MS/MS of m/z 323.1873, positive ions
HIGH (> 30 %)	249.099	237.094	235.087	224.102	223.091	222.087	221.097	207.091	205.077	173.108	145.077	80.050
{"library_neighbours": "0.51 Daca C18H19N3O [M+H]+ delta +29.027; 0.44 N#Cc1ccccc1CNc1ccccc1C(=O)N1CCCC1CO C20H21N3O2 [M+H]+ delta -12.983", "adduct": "[M+H]+", "formula": "C19H22N4O", "precursor_ion": "C19H23N4O+", "fragments": "235.087 C15H11N2O+; 173.108 C11H13N2+; 145.077 C9H9N2+; 80.050 C5H6N+", "smiles": "CCc1ncncc1C(=O)N1CCN(C2CC2)c2c(C)cccc21", "instrument": "Bruker timsTOF Pro 2", "collision_energy": "60 eV", "ccs": "178.1"}
